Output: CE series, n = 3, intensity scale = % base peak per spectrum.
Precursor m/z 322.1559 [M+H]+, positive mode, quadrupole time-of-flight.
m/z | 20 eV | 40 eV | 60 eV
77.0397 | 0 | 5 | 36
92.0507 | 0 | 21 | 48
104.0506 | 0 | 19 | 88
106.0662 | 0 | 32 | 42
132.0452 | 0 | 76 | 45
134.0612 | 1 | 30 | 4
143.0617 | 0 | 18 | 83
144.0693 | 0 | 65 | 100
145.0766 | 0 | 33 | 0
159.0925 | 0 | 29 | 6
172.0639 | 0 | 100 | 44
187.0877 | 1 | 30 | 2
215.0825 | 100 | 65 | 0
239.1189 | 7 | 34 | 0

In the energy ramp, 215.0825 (C12H11N2O2+) starts as the base peak and 144.0693 (C9H8N2+) ends as it.
Annotate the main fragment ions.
239.1189 C15H15N2O+, 215.0825 C12H11N2O2+, 187.0877 C11H11N2O+, 172.0639 C10H8N2O+, 159.0925 C10H11N2+, 145.0766 C9H9N2+, 144.0693 C9H8N2+, 143.0617 C9H7N2+
MolecularFormula:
C19H19N3O2
Propose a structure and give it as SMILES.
Cc1cc(CNc2cccc(C(=O)N(C)c3ccccc3)c2)no1
